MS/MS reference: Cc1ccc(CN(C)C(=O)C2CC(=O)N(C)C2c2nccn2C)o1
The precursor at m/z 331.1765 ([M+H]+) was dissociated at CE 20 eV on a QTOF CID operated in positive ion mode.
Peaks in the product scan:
	(95.0498 100)
	(124.0869 2)
	(180.1139 3)
	(206.0927 8)
	(237.1352 87)
	(331.1774 9)
CCS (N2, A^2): 178.8
